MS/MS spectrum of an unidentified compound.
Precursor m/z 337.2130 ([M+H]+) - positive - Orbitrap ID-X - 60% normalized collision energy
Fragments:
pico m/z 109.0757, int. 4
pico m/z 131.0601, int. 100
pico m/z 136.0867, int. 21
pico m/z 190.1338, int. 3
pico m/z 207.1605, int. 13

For [M+H]+ the neutral molecule weighs 337.2130 - 1.0073 = 336.2057.
Mass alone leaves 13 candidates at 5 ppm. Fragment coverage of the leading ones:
C19H24N6 -1.6 ppm, 100%
C18H28N2O4 +2.4 ppm, 83%
C16H30F2N2OS +3.1 ppm, 12%
C16H25FN6O -4.9 ppm, 100%
Tied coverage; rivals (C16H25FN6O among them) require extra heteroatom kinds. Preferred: C19H24N6, -1.6 ppm, RDBE 11.
Fragment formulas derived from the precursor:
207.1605 C11H19N4+, loss of C8H6N2
136.0867 C7H10N3+, loss of C12H15N3
131.0601 C8H7N2+, loss of C11H18N4
109.0757 C6H9N2+, loss of C13H16N4
Portions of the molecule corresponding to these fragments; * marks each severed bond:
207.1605 *NC1CCN(c2cc(CC)ncn2)CC1
131.0601 *Cc1ccc2nc[nH]c2c1
109.0757 *c1cc(CC)ncn1
These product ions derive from C1CC(NCc2ccc3nc[nH]c3c2)CCN1c1cc(CC)ncn1, molecular formula C19H24N6.
